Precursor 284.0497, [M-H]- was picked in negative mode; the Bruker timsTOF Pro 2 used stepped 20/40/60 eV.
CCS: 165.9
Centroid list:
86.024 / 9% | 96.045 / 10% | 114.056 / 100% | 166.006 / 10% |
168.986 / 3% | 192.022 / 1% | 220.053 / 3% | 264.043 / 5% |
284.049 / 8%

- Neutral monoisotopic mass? 285.0568
- Parent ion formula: C13H12ClFNO3-
- Fragment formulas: 166.006 C8H5ClNO-; 114.056 C5H8NO2-; 96.045 C5H6NO-
- m/z 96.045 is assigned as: C5H6NO-
- Identify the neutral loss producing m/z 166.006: C5H7FO2
- Elemental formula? C13H13ClFNO3
- In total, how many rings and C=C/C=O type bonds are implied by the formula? 7
- Which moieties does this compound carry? carboxylic acid, amide, benzene ring, aryl fluoride, aryl chloride
- In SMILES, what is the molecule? O=C(Cc1c(F)cccc1Cl)NC1(C(=O)O)CCC1
